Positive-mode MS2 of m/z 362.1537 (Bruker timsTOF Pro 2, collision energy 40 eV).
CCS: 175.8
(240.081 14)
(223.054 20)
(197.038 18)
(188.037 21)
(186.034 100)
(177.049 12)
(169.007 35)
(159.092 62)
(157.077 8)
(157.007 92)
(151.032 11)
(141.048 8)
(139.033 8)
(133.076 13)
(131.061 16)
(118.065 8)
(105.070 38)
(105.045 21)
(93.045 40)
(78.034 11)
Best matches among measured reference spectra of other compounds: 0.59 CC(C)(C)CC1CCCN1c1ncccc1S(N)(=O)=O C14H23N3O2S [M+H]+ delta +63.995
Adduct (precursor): [M+H]+
Exact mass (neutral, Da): 361.1460
Formulas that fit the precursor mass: C18H23N3O3S (+1.1 ppm), C20H21F2NO3 (-7.0 ppm), C14H24F4NO3P (+9.5 ppm); 76 CHNOPSFCl formulas within 10 ppm
Composition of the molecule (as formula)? C18H23N3O3S
Proposed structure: NS(=O)(=O)c1cccnc1N1CCC(OCCc2ccccc2)CC1
